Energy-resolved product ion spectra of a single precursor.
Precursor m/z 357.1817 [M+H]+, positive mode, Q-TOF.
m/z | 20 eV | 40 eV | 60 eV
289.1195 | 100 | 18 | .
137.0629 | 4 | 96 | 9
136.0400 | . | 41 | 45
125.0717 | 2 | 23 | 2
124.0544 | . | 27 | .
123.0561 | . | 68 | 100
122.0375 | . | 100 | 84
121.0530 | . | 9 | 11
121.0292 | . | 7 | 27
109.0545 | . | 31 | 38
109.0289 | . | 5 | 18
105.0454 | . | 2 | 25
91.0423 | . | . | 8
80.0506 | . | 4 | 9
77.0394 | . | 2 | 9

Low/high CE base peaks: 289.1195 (C15H17N2O4+) / 123.0561 (C6H7N2O+).
Q: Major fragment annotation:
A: 289.1195 C15H17N2O4+; 136.0400 C7H6NO2+; 125.0717 C6H9N2O+; 124.0544 C7H8O2+; 123.0561 C6H7N2O+; 122.0375 C7H6O2+; 121.0530 C7H7NO+; 121.0292 C7H5O2+
Q: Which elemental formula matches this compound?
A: C20H24N2O4
Q: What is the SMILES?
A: COc1ccccc1OCC(=O)NCc1ccnc(OC2CCCC2)c1
